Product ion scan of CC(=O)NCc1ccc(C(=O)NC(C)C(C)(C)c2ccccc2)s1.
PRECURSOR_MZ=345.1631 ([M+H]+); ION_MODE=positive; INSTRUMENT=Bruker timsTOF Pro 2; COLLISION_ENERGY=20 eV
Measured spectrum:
(91.054,0.20) / (105.070,0.22) / (128.017,1.00) / (140.017,0.33) / (147.117,0.30) / (167.040,0.08) / (168.048,0.22) / (182.027,0.19) / (199.054,0.62) / (215.089,0.17) / (243.084,0.09) / (274.126,0.54) / (276.124,0.04) / (286.127,0.40) / (345.163,0.90)
CCS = 184.2
